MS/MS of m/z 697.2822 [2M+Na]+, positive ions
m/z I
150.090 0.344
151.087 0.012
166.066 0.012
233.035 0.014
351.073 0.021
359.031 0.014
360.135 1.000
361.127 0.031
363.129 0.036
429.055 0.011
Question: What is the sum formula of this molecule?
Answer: C16H23N3O3S
Question: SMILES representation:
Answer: O=C(Nc1ncc(C2CCOCC2)s1)N1CCCC12CCOC2
Question: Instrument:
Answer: Bruker timsTOF Pro 2
Question: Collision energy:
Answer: 40 eV
Question: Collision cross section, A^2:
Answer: 258.4
